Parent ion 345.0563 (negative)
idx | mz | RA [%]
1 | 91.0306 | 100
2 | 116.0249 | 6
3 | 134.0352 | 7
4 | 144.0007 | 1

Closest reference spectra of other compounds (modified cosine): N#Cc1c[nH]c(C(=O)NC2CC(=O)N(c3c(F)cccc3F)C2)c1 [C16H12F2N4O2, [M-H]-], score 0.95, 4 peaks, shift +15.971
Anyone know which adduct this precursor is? [M-H]-
Proposed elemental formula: C16H12ClFN4O2
Putative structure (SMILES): N#Cc1c[nH]c(C(=O)NC2CC(=O)N(c3ccc(Cl)c(F)c3)C2)c1
MS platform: Bruker timsTOF Pro 2
Which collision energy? 60 eV
Collision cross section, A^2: 184.1
